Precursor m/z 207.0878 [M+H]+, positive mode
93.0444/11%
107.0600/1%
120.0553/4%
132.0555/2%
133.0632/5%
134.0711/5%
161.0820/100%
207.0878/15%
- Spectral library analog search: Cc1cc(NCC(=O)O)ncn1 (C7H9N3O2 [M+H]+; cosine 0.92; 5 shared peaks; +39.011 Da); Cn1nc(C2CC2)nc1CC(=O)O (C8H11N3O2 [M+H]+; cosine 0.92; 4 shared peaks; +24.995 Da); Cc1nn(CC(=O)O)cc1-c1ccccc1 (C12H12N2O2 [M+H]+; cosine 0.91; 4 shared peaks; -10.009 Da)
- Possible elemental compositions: C9H10N4O2 (+0.7 ppm), C9H18OS2 (+3.0 ppm), C6H11FN4O3 (-4.8 ppm)
- Formula: C9H10N4O2
- Assigned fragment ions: 161.0820 C8H9N4+; 93.0444 C5H5N2+
- Tentative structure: Cn1cc(-c2ccn(CC(=O)O)n2)cn1
- Instrument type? Orbitrap ID-X
- Collision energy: NCE 30
